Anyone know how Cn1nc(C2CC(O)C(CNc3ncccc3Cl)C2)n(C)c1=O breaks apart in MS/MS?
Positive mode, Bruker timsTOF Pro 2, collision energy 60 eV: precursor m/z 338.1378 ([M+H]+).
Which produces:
High (over 30%): 111.9953, 141.0222 | Mid (5 to 30%): 76.0185, 77.0389, 78.0339, 79.0545, 93.0578, 94.0657, 105.0451, 106.0654, 114.0667, 119.0612, 120.0687, 126.0669, 129.0218, 135.0926, 164.0825, 176.0827, 177.0902, 192.1138
CCS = 184.1
